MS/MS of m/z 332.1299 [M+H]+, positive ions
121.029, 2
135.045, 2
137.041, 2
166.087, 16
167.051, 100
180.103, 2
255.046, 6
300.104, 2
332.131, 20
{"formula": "C18H18FNO4", "fragments": "255.046 C15H8FO3+, 167.051 C9H8FO2+", "groups": "ester; amide; methoxy; benzene ring; aryl fluoride", "smiles": "COC(=O)c1cc(F)ccc1COc1ccc(C(=O)N(C)C)cc1", "instrument": "Bruker timsTOF Pro 2", "collision_energy": "20 eV", "ccs": "179.8"}
